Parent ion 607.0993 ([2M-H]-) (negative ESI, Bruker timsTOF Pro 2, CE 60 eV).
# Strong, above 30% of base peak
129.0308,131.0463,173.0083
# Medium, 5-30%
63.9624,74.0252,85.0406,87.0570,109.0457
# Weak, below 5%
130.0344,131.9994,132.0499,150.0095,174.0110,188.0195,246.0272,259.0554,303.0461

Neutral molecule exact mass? 304.0529
Which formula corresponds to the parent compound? C11H13FN2O5S
Identify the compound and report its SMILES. O=C(O)CNC(=O)CNS(=O)(=O)Cc1ccc(F)cc1
